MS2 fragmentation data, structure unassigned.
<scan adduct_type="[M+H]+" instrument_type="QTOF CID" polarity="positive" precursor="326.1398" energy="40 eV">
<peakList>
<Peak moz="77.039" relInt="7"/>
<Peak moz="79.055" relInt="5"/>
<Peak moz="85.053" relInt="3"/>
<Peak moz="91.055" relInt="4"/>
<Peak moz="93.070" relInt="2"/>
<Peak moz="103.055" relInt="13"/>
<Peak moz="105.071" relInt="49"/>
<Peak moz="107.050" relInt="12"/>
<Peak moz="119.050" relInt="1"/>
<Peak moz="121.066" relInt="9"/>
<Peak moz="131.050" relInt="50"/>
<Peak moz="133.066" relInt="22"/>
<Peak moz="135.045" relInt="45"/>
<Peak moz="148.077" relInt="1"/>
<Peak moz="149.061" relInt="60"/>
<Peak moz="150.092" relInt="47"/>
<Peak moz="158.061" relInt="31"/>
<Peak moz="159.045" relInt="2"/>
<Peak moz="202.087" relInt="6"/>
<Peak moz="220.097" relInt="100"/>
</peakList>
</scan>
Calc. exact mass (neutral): 325.1314
Class-specific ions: 77.039 = phenyl
Q: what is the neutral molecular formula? C19H19NO4
double_bond_equivalents: 11
Which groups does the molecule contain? carboxylic acid, amide, benzene ring
Structure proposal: O=C(O)c1ccc(CCC(=O)N2CCOc3ccccc3C2)cc1
